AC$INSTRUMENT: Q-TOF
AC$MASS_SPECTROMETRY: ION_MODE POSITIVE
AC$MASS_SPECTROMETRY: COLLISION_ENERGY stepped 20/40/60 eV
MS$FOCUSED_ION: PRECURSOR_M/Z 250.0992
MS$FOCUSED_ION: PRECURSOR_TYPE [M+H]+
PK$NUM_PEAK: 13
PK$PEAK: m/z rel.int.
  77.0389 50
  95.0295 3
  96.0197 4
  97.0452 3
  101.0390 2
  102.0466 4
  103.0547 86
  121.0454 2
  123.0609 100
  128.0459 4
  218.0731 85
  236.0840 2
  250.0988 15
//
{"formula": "C12H12FN3O2", "smiles": "COC(=O)c1ncn(CCc2ccccc2F)n1"}
